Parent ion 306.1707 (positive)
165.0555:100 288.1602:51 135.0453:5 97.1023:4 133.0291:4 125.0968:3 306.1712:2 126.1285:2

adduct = [M+H]+
neutral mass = 305.1627
formula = C17H23NO4
diagnostic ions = 135.0453 = methylenedioxybenzyl or methoxybenzoyl
smiles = COc1ccc(CNC(=O)C2CCCC(C)C2)cc1C(=O)O
instrument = Bruker timsTOF Pro 2
collision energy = 20 eV
ccs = 179.2
